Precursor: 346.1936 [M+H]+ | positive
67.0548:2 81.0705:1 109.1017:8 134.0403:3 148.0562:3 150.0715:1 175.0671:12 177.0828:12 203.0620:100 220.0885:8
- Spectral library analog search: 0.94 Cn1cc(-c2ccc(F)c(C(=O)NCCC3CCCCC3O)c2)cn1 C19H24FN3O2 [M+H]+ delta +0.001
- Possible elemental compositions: C17H29FNO3P (-1.7 ppm), C11H26ClF2N7O (+2.3 ppm), C19H24FN3O2 (+3.1 ppm), C12H21F2N9O (+7.6 ppm), C10H28ClN7O4 (-8.1 ppm); 39 CHNOPSFCl formulas within 10 ppm
- So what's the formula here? C19H24FN3O2
- Structural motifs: amide; alcohol; benzene ring; pyrazole; aryl fluoride
- Structure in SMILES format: Cn1cc(-c2ccc(F)c(C(=O)NCC3(C)CCCCC3O)c2)cn1
- Which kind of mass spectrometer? Bruker timsTOF Pro 2
- CE: 40 eV
- Collision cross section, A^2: 187.9
